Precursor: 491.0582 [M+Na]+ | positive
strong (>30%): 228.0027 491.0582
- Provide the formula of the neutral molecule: C23H16O11
- What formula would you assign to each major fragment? 228.0027 C10H5NaO5+
- Which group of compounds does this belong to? Organoheterocyclic compounds > Benzopyrans > 1-benzopyrans
- 2D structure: O=C(O)c1cc(=O)c2c(OCC(O)COc3cccc4oc(C(=O)O)cc(=O)c34)cccc2o1
- What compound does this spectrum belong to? cromolyn
- Which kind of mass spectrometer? Orbitrap ID-X
- Energy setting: NCE 20/45/60 merged
